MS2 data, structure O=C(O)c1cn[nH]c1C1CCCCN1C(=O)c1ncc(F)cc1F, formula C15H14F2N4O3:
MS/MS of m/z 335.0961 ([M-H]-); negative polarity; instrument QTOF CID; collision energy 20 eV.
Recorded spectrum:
176.0827 6 C9H10N3O-
202.0430 40
217.0525 22
243.1054 10 C13H12FN4-
253.0896 11 C14H10FN4-
271.1004 100 C14H12FN4O-
315.0916 12 C15H12FN4O3-
335.0958 12 C15H13F2N4O3-
Collision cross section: 242.8
